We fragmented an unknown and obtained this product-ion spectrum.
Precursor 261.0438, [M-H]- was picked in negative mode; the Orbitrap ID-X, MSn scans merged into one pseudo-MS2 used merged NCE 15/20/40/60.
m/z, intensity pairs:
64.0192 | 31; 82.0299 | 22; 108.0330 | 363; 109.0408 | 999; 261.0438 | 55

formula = C13H11ClN2O2
smiles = O=C(Cc1cccc(Cl)c1)Nc1c[nH]ccc1=O
name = 2-(3-chlorophenyl)-N-(4-hydroxypyridin-3-yl)acetamide
